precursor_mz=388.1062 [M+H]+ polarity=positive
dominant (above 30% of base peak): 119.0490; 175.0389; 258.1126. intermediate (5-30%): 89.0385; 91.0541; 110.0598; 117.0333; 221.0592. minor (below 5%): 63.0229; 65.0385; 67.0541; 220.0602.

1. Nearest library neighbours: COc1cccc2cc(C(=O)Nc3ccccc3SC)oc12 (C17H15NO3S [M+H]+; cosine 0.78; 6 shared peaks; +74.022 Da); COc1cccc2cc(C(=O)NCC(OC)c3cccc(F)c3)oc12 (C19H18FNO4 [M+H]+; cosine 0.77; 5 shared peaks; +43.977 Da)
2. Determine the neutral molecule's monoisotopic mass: 387.0986
3. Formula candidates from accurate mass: C19H18ClN3O4 (+0.9 ppm), C10H22F4N3O4PS (-4.0 ppm), C13H18F4N3O4P (+4.7 ppm); 71 CHNOPSFCl formulas within 5 ppm
4. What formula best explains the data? C19H18ClN3O4
5. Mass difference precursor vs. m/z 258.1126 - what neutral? C4H3ClN2O
6. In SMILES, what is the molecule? COc1cccc2cc(C(=O)N3CCCC(Oc4ncc(Cl)cn4)C3)oc12
7. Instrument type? Orbitrap ID-X, MSn scans merged into one pseudo-MS2
8. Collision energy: NCE 15/20/40/60 merged
